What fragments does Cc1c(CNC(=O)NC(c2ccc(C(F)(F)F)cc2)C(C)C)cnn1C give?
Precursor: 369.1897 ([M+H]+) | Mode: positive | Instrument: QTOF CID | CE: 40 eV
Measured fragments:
97.0767:29[C5H9N2+] 109.0764:100[C6H9N2+] 152.0825:25[C7H10N3O+] 155.0548:3 159.0425:5[C8H6F3+] 210.0607:4[C10H8F2N2O+]
